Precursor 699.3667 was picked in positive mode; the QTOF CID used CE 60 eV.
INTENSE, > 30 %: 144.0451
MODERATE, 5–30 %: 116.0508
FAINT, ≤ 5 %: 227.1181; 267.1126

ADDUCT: [2M+H]+
NEUTRAL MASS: 349.1790
FORMULA: C21H23N3O2
PRECURSOR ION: C42H47N6O4+
FRAGMENTS: 144.0451 C9H6NO+, 116.0508 C8H6N+
SMILES: COc1cccc(NC2CCN(C(=O)c3ccc4cc[nH]c4c3)CC2)c1
